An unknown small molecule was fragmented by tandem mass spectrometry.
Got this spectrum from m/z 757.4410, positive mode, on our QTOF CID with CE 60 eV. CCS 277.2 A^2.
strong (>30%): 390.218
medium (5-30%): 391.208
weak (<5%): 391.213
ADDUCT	[2M+Na]+
NEUTRAL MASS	367.2260
PRECURSOR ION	C44H58N6NaO4+
FORMULA	C22H29N3O2
RDBE	10
GROUPS	amide; methoxy; benzene ring; pyridine
SMILES	CCCN(CC)c1ccc(C(=O)N2CCc3cccc(OC)c3CC2)cn1
